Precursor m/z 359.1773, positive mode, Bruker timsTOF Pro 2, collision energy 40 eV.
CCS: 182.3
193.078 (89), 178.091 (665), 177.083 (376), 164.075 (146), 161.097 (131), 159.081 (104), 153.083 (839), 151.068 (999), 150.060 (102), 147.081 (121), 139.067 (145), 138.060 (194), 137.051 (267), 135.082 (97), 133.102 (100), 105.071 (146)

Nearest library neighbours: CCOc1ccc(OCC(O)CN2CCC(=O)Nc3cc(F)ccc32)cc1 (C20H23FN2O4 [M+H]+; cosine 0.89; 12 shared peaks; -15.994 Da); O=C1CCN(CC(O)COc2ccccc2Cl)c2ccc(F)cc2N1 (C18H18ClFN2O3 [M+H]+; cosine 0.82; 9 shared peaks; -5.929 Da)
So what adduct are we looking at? [M+H]+
Monoisotopic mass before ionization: 358.1693
Based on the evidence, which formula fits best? C20H23FN2O3
Major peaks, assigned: 178.091 C10H11FN2+; 177.083 C10H10FN2+; 164.075 C9H9FN2+; 153.083 C8H10FN2+; 151.068 C8H8FN2+; 139.067 C7H8FN2+; 138.060 C7H7FN2+; 137.051 C7H6FN2+
Substructure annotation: lactam, alcohol, aniline nitrogen, benzene ring, aryl fluoride
Structure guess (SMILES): Cc1ccc(OCC(O)CN2CCC(=O)Nc3cc(F)ccc32)c(C)c1
Chemical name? 5-[3-(2,4-dimethylphenoxy)-2-hydroxypropyl]-8-fluoro-2,3,4,5-tetrahydro-1H-1,5-benzodiazepin-2-one
